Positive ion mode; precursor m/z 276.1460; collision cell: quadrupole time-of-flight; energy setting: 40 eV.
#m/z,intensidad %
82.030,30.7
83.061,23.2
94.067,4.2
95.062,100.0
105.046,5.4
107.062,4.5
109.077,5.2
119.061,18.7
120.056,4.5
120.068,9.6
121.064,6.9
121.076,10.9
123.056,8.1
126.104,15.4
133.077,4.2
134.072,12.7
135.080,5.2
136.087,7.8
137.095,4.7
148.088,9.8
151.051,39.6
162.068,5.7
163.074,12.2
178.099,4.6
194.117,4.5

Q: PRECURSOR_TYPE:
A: [M+H]+
Q: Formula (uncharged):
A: C13H17N5O2
Q: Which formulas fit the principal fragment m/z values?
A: 151.051 C7H7N2O2+; 134.072 C7H8N3+; 126.104 C6H12N3+; 121.076 C7H9N2+; 119.061 C7H7N2+; 95.062 C5H7N2+; 83.061 C4H7N2+; 82.030 C4H4NO+
Q: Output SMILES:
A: C(NC1CC(=O)N(C)C1c1ccnn1C)c1ccno1
